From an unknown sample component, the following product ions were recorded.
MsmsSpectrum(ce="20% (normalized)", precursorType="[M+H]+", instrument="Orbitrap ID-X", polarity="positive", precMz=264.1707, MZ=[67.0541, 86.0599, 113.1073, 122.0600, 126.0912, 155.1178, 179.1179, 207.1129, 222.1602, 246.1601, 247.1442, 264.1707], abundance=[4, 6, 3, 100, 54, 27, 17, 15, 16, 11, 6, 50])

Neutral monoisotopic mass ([M+H]+): 264.1707 - 1.0073 = 263.1634 Da
Only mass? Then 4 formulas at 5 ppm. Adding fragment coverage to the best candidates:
C14H21N3O2 +0.2 ppm, 100%
C7H21N9S -2.4 ppm, 2%
C9H22ClN7 +3.4 ppm, 9%
C11H22FN3O3 -4.2 ppm, 36%
Note: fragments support C14H21N3O2 best. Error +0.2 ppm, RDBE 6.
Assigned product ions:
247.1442 C14H19N2O2+, loss of ammonia (H3N)
246.1601 C14H20N3O+, loss of water (H2O)
222.1602 C12H20N3O+, loss of C2H2O
207.1129 C11H15N2O2+, loss of C3H7N
179.1179 C10H15N2O+, loss of C4H7NO
155.1178 C8H15N2O+, loss of C6H7NO
126.0912 C7H12NO+, loss of C7H10N2O
122.0600 C7H8NO+, loss of C7H14N2O
86.0599 C4H8NO+, loss of C10H14N2O
Cleaved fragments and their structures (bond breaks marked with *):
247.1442 *CCN(Cc1ncc(C2CC2)o1)C(C)(C)CC(*)=O
222.1602 *NCCN(Cc1ncc(C2CC2)o1)C(*)(C)C
179.1179 *N(Cc1ncc(C2CC2)o1)C(*)(C)C
155.1178 *CN1CCNC(=O)CC1(C)C
Formula C14H21N3O2 - structure N1CCN(Cc2ncc(C3CC3)o2)C(C)(C)CC1=O.
